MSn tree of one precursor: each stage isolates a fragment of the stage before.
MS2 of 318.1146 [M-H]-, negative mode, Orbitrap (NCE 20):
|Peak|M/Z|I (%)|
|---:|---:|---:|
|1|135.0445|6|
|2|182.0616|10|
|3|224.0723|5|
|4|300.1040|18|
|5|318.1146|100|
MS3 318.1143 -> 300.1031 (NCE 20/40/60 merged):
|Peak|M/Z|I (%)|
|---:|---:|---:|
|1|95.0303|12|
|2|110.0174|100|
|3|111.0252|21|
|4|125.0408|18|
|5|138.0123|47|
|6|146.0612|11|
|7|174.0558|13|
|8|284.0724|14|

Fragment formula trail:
C17H17FNO4- -(H2O)-> C17H15FNO3-
FORMULA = C17H18FNO4
SMILES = c1c(C(=O)NCC2(O)CCCc3occc32)ccc(OC)c1F
